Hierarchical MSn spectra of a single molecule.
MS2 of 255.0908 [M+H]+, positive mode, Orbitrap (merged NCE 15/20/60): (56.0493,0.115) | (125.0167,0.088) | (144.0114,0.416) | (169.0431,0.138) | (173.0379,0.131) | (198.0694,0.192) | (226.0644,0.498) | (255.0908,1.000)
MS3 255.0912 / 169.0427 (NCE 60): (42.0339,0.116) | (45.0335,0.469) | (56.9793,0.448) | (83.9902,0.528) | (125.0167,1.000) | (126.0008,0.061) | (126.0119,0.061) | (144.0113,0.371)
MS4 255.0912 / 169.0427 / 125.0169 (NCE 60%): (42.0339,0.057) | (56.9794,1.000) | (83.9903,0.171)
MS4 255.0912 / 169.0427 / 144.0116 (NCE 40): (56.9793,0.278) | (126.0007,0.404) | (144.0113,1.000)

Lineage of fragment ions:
C10H15N4O2S+, minus C3H6N2O gives C7H9N2OS+, minus C2H4O gives C5H5N2S+
Determine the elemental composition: C10H14N4O2S. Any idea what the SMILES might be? NCCc1nc(C(=O)N2CCNC(=O)C2)cs1.
